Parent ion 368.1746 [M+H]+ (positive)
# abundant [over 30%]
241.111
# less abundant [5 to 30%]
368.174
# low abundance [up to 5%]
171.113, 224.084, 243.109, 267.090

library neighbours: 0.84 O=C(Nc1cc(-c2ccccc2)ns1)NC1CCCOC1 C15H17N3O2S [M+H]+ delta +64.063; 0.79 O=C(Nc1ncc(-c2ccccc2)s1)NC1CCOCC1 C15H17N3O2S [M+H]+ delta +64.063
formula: C18H26ClN3O3
fragments: 267.090 C13H16ClN2O2+, 241.111 C12H18ClN2O+
smiles: N1(CCOc2ccccc2Cl)CCN(C(=O)NCC2(C)COC2)CC1
instrument: Bruker timsTOF Pro 2
collision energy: 20 eV
